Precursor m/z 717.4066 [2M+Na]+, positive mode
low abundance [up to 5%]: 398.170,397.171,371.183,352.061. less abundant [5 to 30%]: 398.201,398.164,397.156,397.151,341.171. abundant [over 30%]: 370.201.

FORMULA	C20H29NO4
INSTRUMENT	Bruker timsTOF Pro 2
COLLISION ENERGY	20 eV
CCS	255.0
